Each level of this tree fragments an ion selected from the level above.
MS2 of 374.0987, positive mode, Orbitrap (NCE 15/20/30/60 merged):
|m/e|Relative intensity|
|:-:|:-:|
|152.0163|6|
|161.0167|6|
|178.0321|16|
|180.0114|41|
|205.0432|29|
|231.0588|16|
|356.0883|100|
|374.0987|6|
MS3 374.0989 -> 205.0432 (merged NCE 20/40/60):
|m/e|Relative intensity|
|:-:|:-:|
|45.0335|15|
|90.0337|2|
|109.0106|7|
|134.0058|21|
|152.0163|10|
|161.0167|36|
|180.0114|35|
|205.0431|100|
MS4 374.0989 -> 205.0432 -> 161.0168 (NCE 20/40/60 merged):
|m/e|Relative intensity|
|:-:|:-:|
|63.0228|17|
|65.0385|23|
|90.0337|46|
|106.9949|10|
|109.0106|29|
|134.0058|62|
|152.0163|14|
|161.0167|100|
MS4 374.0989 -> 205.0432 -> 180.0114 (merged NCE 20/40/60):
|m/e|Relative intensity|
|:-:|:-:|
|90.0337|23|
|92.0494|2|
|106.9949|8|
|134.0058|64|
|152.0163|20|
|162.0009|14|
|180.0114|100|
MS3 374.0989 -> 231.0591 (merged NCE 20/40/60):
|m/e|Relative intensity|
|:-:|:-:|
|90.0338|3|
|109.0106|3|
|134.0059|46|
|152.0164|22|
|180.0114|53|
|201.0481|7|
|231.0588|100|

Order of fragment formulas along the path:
C18H20N3O2S2+ -(C8H11NOS)-> C10H9N2OS+ -(C2H4O)-> C8H5N2S+
C18H20N3O2S2+ -(C6H9NOS)-> C12H11N2OS+
{"adduct": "[M+H]+", "formula": "C18H19N3O2S2", "smiles": "O=C(c1nc2ccccc2s1)N1CCN(CC(O)c2cccs2)CC1"}
